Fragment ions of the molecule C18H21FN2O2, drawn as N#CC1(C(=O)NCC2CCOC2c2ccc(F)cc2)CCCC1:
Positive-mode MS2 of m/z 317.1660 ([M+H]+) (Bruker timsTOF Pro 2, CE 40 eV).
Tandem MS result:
mzs <- c(146.053, 161.077, 94.066, 109.046, 133.046, 67.054, 122.061, 145.045, 159.061, 135.062, 151.087, 141.071, 149.076, 108.082)
intensities <- c(100.0, 52.0, 42.0, 24.7, 22.1, 17.9, 10.8, 8.2, 6.4, 5.8, 5.5, 5.4, 4.9, 3.0)
